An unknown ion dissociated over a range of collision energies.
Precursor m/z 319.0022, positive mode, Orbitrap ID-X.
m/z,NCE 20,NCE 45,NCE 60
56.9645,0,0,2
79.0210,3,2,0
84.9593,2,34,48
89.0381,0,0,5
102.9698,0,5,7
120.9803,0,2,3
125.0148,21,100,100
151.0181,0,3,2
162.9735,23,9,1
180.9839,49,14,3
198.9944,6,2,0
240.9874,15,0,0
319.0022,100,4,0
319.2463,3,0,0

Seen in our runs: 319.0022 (C11H7ClF3N4S+) tops the low-energy scan, 125.0148 (C7H6Cl+) tops the high-energy scan.
{"adduct": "[M+H]+", "fragments": "125.0148 C7H6Cl+", "formula": "C11H6ClF3N4S", "name": "6-(2-chlorobenzyl)-3-(trifluoromethyl)[1,2,4]triazolo[3,4-b][1,3,4]thiadiazole", "smiles": "FC(F)(F)c1nnc2sc(Cc3ccccc3Cl)nn12"}
